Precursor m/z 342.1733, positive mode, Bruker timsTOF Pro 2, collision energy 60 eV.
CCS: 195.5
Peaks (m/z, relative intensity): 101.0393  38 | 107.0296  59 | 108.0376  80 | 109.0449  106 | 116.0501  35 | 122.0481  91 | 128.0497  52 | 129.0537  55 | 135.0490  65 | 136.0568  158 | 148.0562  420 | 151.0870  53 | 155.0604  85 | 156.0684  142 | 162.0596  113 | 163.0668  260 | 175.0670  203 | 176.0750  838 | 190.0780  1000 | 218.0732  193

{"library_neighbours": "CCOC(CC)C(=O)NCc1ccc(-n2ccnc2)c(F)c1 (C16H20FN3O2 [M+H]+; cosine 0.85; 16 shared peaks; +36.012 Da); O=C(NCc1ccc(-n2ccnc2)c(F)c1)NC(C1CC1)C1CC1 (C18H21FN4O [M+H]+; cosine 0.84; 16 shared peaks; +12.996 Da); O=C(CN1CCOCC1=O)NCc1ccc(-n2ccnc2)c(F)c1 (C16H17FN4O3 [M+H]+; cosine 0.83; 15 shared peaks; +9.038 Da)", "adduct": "[M+H]+", "neutral_mass": "341.1652", "formula": "C18H20FN5O", "precursor_ion": "C18H21FN5O+", "fragments": "190.0780 C10H9FN3+; 176.0750 C10H9FN2+; 163.0668 C9H8FN2+", "diagnostic_ions": "109.0449 = fluorobenzyl", "groups": "amide, benzene ring, imidazole, pyrazole, aryl fluoride", "smiles": "Cc1n[nH]c(C(C)C)c1C(=O)NCc1ccc(-n2ccnc2)c(F)c1"}
